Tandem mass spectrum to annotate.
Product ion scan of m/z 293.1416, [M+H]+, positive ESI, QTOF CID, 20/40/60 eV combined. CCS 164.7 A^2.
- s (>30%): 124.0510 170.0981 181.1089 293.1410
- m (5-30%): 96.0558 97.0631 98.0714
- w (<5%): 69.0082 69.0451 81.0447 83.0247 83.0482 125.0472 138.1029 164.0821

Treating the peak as [M+H]+ leaves a neutral of 293.1416 - 1.0073 = 292.1343 Da.
A 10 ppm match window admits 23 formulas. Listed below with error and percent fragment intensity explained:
C16H21ClN2O +0.3 ppm, 100%
C15H21N2O2P +0.9 ppm, 100%
C11H18F2N4O3 -1.3 ppm, 100%
C14H17FN4O2 +2.6 ppm, 100%
C17H16N4O +6.5 ppm, 100%
Tie-break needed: C14H17FN4O2 = C17H16N4O on fragment coverage. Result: C14H17FN4O2 (+2.6 ppm, RDBE 8).
Fragment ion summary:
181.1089 C8H13N4O+, loss of C6H5FO
170.0981 C9H13FNO+, loss of C5H5N3O
124.0510 C5H6N3O+, loss of C9H12FNO
98.0714 C4H8N3+, loss of C10H10FNO2
96.0558 C4H6N3+, loss of C10H12FNO2
81.0447 C4H5N2+, loss of C10H13FN2O2
Result: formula C14H17FN4O2, SMILES O=C(NCC(C)Oc1ccccc1F)Nc1ccn(C)n1
